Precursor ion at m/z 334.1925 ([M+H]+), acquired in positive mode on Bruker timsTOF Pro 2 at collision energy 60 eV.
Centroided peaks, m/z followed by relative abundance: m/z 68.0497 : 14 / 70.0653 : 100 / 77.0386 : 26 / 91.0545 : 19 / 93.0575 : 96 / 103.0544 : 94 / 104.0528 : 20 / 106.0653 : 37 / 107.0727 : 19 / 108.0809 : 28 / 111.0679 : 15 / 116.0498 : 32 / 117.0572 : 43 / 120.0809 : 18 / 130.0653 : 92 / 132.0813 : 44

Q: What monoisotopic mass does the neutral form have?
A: 333.1841
Q: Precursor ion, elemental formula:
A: C21H24N3O+
Q: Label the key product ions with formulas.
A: 132.0813 C9H10N+; 130.0653 C9H8N+; 103.0544 C8H7+; 93.0575 C6H7N+; 70.0653 C4H8N+
Q: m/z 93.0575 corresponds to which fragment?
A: C6H7N+
Q: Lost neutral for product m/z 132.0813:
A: C12H14N2O
Q: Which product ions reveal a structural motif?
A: 91.0545 = benzyl/tropylium, 77.0386 = phenyl, 70.0653 = pyrrolinium (proline/pyrrolidine immonium)
Q: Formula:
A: C21H23N3O
Q: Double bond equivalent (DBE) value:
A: 12
Q: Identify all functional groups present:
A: amide; aniline nitrogen; nitrile; benzene ring; pyrrolidine
Q: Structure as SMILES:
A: c1(C#N)ccc(CCC(=O)N2CCC(N(C)c3ccccc3)C2)cc1
